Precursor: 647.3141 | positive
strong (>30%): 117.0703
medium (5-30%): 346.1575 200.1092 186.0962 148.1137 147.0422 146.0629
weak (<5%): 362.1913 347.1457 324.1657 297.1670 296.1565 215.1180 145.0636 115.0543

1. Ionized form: [2M+H]+
2. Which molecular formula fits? C20H21NO3
3. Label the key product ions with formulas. 200.1092 C13H14NO+, 148.1137 C10H14N+, 146.0629 C9H8NO+, 117.0703 C9H9+, 115.0543 C9H7+
4. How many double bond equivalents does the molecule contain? 11
5. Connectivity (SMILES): CN(CC1COc2ccccc2O1)C(=O)C1(c2ccccc2)CC1
6. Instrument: Bruker timsTOF Pro 2
7. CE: 60 eV
8. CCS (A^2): 243.6
